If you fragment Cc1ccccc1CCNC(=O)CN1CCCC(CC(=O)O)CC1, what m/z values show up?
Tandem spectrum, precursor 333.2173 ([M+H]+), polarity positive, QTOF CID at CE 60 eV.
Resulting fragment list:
dominant (30-100%) at m/z 170.1182 / 81.0704 / 95.0859 / 85.0654 / 110.0968 / 79.0547.
intermediate (5-30%) at m/z 124.1122 / 77.0392 / 99.0811 / 93.0703 / 123.0809 / 67.0544 / 96.0812 / 108.0813 / 82.0654 / 91.0549 / 119.0860 / 152.1083.
minor (0-5%) at m/z 109.0655 / 68.0502.
